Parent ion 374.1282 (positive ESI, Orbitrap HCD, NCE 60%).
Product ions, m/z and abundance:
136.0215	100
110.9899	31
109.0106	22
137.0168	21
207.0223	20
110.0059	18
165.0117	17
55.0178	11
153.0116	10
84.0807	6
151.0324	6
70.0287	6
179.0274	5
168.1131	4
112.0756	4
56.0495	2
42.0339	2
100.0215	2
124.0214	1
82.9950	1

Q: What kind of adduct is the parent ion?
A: [M+H]+
Q: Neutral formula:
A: C17H19N5O3S
Q: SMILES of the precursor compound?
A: Cc1noc(C2CCN(C(=O)CCc3nnc(-c4ccsc4)o3)CC2)n1
